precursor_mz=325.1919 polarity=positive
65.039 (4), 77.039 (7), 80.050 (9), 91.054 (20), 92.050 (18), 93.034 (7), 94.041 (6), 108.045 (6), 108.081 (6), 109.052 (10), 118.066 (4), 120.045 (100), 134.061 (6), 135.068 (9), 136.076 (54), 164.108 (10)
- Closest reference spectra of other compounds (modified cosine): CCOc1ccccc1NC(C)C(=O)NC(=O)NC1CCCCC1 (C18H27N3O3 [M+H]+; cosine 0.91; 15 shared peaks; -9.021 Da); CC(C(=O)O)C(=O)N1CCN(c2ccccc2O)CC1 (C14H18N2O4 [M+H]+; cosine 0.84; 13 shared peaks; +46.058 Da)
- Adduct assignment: [M+H]+
- Molecular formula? C20H24N2O2
- Can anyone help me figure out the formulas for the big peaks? 164.108 C10H14NO+, 136.076 C8H10NO+, 135.068 C8H9NO+, 120.045 C7H6NO+, 109.052 C6H7NO+, 92.050 C6H6N+, 91.054 C7H7+, 80.050 C5H6N+
- Are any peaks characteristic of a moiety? 91.054 = benzyl/tropylium; 77.039 = phenyl
- Predicted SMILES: CCOc1ccccc1NC(C)C(=O)N1CCc2ccccc2C1
- Instrument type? Bruker timsTOF Pro 2
- Collision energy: 60 eV
- Collision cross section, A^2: 179.5
